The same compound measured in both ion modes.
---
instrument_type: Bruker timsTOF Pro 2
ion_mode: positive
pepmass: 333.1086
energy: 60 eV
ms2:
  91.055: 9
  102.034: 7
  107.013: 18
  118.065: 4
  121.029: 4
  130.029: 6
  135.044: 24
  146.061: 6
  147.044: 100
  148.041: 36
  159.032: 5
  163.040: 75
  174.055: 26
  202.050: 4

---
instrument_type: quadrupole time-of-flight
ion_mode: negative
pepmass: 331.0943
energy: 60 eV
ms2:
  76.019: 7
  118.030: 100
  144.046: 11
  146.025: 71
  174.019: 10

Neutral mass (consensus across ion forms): 332.1013 from 333.1086 as [M+H]+, 332.1016 from 331.0943 as [M-H]-
FORMULA	C16H16N2O6
FRAGMENTS	from the [M-H]- precursor, 174.019 C9H4NO3-; 146.025 C8H4NO2-; 144.046 C9H6NO-
SMILES	CN(CCC(=O)O)C(=O)c1ncoc1-c1ccc2c(c1)OCCO2
